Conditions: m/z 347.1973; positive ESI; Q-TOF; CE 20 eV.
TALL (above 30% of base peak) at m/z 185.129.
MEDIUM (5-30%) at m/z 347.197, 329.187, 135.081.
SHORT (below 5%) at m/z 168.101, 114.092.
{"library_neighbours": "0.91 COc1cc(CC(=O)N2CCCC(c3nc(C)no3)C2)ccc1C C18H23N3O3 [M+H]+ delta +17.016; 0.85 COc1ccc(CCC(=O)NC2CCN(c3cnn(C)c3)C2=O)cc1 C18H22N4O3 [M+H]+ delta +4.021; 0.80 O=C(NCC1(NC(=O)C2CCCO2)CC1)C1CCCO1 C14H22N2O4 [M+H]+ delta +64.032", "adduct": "[M+H]+", "formula": "C19H26N2O4", "smiles": "COc1ccc(C)cc1CC(=O)NC1CCN(C2CCOCC2)C1=O", "name": "2-(2-methoxy-5-methylphenyl)-N-[1-(oxan-4-yl)-2-oxopyrrolidin-3-yl]acetamide"}
